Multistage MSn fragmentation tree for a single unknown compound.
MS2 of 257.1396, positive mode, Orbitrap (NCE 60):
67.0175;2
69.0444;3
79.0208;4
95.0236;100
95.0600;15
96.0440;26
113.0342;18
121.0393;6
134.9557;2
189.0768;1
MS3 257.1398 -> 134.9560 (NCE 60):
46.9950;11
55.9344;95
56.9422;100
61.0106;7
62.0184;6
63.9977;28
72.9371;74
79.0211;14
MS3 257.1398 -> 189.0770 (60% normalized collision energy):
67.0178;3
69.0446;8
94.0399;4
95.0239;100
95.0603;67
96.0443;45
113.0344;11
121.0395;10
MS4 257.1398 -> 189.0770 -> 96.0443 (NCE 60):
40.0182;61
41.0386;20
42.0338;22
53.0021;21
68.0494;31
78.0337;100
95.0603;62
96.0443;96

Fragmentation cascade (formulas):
C14H17N4O+ -(C5H8)-> C9H9N4O+
{"adduct": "[M+H]+", "formula": "C14H16N4O", "smiles": "O=C(Nc1ccncc1)c1ccnn1C1CCCC1"}
